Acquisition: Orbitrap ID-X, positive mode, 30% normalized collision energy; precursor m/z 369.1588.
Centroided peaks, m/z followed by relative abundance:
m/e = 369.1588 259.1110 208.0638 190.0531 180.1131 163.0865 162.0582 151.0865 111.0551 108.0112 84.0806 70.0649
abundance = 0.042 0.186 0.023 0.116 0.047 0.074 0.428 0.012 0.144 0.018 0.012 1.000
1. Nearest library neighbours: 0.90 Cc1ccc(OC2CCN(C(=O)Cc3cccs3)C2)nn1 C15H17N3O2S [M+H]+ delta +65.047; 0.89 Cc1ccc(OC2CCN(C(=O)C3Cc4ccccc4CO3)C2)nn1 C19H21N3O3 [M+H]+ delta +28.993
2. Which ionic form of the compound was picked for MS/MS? [M+H]+
3. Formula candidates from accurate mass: C16H24N4O4S (-0.8 ppm), C15H28O8S (+2.8 ppm), C16H22ClFN6O (-3.4 ppm); 39 CHNOPSFCl formulas within 5 ppm
4. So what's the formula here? C16H24N4O4S
5. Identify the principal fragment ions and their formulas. 259.1110 C11H19N2O3S+, 162.0582 C6H12NO2S+, 70.0649 C4H8N+
6. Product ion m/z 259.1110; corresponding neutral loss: C5H6N2O
7. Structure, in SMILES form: Cc1ccc(OC2CCN(C(=O)C3CCN(S(C)(=O)=O)CC3)C2)nn1
